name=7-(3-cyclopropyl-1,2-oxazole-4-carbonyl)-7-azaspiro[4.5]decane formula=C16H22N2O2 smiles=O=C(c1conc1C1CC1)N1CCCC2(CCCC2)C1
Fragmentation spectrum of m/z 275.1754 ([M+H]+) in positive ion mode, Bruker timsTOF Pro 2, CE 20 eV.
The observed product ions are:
strong (>30%): 136.040 275.176
medium (5-30%): 108.045 138.128 140.144
weak (<5%): 138.055
